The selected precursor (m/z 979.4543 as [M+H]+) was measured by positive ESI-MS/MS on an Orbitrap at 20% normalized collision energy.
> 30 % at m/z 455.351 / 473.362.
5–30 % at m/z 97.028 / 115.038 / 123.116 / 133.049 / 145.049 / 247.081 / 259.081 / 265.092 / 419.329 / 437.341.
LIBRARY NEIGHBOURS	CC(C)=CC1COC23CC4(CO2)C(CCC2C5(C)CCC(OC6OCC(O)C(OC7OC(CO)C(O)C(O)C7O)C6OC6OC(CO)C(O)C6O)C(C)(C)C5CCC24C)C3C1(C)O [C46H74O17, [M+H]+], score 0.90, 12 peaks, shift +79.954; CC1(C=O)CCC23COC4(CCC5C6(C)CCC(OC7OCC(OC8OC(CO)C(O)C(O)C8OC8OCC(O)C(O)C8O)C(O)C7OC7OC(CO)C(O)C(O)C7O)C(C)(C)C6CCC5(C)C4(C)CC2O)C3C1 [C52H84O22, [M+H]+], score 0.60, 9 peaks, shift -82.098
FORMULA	C46H74O20S
PRECURSOR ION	C46H75O20S+
FRAGMENTS	473.362 C30H49O4+, 455.351 C30H47O3+, 437.341 C30H45O2+, 133.049 C5H9O4+, 115.038 C5H7O3+
CLASS	Lipids and lipid-like molecules / Prenol lipids
SMILES	CC(C)=CC1COC23CC4(CO2)C(CCC2C5(C)CCC(OC6OCC(O)C(OC7OC(COS(=O)(=O)O)C(O)C(O)C7O)C6OC6OC(CO)C(O)C6O)C(C)(C)C5CCC24C)C3C1(C)O
NAME	Bacopaside I
REPORTED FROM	Bacopa monnieri, Bacopa crenata
